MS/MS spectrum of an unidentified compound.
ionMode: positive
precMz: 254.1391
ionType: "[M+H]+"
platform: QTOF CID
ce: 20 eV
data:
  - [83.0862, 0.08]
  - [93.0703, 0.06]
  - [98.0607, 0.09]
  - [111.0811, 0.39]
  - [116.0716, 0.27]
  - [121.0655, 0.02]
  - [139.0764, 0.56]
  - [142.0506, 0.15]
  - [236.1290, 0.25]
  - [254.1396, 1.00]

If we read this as [M+H]+, the neutral should be 254.1391 - 1.0073 = 253.1318 Da.
Candidates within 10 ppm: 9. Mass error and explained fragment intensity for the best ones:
C13H19NO4 +1.6 ppm, 100%
C11H21F2NOS +2.5 ppm, 51%
C7H20N5O3P +5.7 ppm, 88%
The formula C13H19NO4 best accounts for the observed fragments, at +1.6 ppm and RDBE 5.
Fragments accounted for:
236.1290 C13H18NO3+, loss of water (H2O)
142.0506 C6H8NO3+, loss of C7H12O
139.0764 C8H11O2+, loss of C5H9NO2
116.0716 C5H10NO2+, loss of C8H10O2
111.0811 C7H11O+, loss of C6H9NO3
98.0607 C5H8NO+, loss of C8H12O3
93.0703 C7H9+, loss of C6H11NO4
83.0862 C6H11+, loss of C7H9NO4
Possible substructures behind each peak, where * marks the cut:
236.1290 *C(=O)C1CCN(C(=O)C23CCCC2OCC3)C1
142.0506 *C(=O)N1CCC(C(=O)O)C1
139.0764 *C(=O)C12CCCC1OCC2
116.0716 *N1CCC(C(=O)O)C1
Conclusion: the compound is O=C(O)C1CCN(C(=O)C23CCCC2OCC3)C1, formula C13H19NO4.
